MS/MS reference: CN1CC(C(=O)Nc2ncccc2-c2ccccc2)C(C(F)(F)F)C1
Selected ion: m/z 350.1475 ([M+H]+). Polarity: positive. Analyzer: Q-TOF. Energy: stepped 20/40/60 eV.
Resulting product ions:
350.1480 51 C18H19F3N3O+
332.1368 10 C18H17F3N3+
307.1057 7 C16H14F3N2O+
183.0919 11 C12H11N2+
180.0635 34 C7H9F3NO+
171.0921 100 C11H11N2+
166.0655 4
154.0656 35 C11H8N+
153.0653 3 C5H8F3N2+
152.0686 21 C6H9F3N+
139.0546 3 C11H7+
137.0213 5 C5H4F3O+
128.0534 5
127.0546 15
112.0560 4 C6H7FN+
109.0261 5 C4H4F3+
CCS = 171.6
